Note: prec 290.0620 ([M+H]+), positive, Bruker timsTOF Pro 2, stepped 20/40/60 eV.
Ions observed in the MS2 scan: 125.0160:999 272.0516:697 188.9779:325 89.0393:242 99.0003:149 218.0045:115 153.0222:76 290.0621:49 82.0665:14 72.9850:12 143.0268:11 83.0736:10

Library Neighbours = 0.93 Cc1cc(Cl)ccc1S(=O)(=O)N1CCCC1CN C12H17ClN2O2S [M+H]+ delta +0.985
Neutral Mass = 289.0539
Candidate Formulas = C12H16ClNO3S (+2.7 ppm), C13H6F3N5 (-9.7 ppm), C11H13F2N3S2 (+9.8 ppm); 50 CHNOPSFCl formulas within 10 ppm
Formula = C12H16ClNO3S
Fragments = 272.0516 C12H15ClNO2S+; 218.0045 C8H9ClNO2S+; 188.9779 C7H6ClO2S+; 125.0160 C7H6Cl+; 89.0393 C7H5+
Smiles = Cc1ccc(S(=O)(=O)N2CCCC(O)C2)cc1Cl
